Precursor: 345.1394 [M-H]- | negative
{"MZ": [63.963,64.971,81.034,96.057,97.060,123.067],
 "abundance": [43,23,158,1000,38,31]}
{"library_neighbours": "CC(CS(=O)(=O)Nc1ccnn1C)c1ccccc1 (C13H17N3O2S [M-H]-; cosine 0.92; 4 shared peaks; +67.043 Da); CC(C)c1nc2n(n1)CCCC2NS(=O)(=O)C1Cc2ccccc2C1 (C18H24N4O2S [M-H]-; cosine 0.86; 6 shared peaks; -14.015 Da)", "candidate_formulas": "C17H22N4O2S (+1.0 ppm), C15H29Cl2FO3 (-3.2 ppm), C14H21ClF2N6 (-5.1 ppm), C14H24Cl2N6 (+7.9 ppm), C11H22ClF3N6O (-8.4 ppm); 68 CHNOPSFCl formulas within 10 ppm", "formula": "C17H22N4O2S", "precursor_ion": "C17H21N4O2S-", "smiles": "CCc1nc2n(n1)CCCC2NS(=O)(=O)C1Cc2ccccc2C1", "instrument": "Bruker timsTOF Pro 2", "collision_energy": "60 eV", "ccs": "184.1"}
